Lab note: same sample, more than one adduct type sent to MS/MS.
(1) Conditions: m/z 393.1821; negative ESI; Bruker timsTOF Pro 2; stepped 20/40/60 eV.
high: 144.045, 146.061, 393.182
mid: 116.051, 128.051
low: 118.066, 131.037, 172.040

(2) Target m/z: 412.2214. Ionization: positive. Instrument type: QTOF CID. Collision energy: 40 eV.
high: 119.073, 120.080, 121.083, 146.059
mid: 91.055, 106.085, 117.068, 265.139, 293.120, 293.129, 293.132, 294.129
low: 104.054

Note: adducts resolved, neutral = 394.1894 from 393.1821 as [M-H]-; 394.1876 from 412.2214 as [M+NH4]+.
Identify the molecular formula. C23H26N2O4. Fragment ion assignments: from the [M-H]- precursor, 172.040 C10H6NO2-, 146.061 C9H8NO-, 144.045 C9H6NO-, 128.051 C9H6N-, 116.051 C8H6N-. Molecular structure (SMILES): O=C1CC(C(=O)NCc2ccc(COC3CCOCC3)cc2)c2ccccc2N1.
